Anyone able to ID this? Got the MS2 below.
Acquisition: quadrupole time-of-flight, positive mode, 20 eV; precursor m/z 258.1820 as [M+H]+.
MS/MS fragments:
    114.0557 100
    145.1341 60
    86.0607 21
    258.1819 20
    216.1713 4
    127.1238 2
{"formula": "C12H23N3O3", "groups": "amide; alcohol; tertiary amine; piperazine", "smiles": "C(C)(O)CN1CCN(C(=O)CN(C)C(C)=O)CC1"}
